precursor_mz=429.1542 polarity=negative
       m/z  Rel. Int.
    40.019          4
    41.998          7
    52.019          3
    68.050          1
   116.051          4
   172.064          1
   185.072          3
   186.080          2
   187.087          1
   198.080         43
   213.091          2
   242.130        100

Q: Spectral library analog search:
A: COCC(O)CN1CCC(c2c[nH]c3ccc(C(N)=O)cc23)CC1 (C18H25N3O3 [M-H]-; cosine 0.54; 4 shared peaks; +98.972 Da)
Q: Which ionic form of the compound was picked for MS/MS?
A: [M-H]-
Q: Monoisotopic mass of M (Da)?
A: 430.1617
Q: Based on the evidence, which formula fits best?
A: C22H21F3N4O2
Q: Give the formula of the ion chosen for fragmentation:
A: C22H20F3N4O2-
Q: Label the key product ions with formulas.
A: 242.130 C14H16N3O-, 198.080 C12H10N2O-, 116.051 C8H6N-, 41.998 CNO-, 40.019 C2H2N-
Q: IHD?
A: 13
Q: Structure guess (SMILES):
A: Cc1cccc(C2=NC3(CCN(C(=O)Nc4ccccc4C(F)(F)F)CC3)NC2=O)c1
Q: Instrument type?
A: Orbitrap ID-X, MSn scans merged into one pseudo-MS2
Q: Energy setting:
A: stepped or merged NCE 20/30/40/60
